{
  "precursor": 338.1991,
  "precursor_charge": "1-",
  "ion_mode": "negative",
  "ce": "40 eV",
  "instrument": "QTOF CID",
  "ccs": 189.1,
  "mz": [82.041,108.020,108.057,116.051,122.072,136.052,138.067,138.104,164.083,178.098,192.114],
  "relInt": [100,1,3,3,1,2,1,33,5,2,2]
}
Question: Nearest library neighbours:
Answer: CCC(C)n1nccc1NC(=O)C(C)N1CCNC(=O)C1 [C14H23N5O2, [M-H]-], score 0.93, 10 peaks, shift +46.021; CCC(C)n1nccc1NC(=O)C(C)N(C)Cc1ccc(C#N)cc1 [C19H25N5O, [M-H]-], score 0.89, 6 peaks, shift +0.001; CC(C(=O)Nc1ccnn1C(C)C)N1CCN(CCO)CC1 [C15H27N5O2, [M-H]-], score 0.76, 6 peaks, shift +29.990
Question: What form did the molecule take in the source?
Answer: [M-H]-
Question: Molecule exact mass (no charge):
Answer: 339.2059
Question: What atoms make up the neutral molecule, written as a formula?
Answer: C19H25N5O
Question: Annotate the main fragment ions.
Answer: 164.083 C8H10N3O-; 138.104 C7H12N3-; 82.041 C3H4N3-
Question: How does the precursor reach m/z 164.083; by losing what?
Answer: C11H14N2
Question: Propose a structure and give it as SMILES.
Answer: CCC(C)n1nccc1NC(=O)C(C)N(C)Cc1cccc(C#N)c1
